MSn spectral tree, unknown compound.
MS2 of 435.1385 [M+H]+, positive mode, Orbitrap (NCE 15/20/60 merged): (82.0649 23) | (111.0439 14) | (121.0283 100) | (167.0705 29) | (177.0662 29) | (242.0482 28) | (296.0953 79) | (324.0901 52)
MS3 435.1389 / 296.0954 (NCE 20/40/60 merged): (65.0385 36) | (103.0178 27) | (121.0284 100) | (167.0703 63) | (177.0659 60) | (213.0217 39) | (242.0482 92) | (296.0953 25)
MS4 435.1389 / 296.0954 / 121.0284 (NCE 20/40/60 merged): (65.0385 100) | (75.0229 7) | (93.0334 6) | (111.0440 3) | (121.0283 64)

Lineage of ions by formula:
C21H24FN2O5S+, minus C7H6FNO gives C14H18NO4S+, minus C7H13NO2S gives C7H5O2+
FORMULA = C21H23FN2O5S
SMILES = CCOC(=O)c1cccc(S(=O)(=O)N2CCC(C(=O)Nc3ccc(F)cc3)CC2)c1
